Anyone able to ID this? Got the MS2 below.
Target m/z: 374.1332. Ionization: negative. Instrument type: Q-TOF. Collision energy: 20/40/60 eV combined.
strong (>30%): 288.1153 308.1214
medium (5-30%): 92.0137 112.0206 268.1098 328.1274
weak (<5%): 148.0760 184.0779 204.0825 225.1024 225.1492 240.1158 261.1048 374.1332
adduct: [M+HCOO]-
formula: C15H18F3N3O2
smiles: CNC(=O)c1ccc(CN2CC(C(N)=O)C(C(F)(F)F)C2)cc1
name: (3S,4S)-1-{[4-(methylcarbamoyl)phenyl]methyl}-4-(trifluoromethyl)pyrrolidine-3-carboxamide
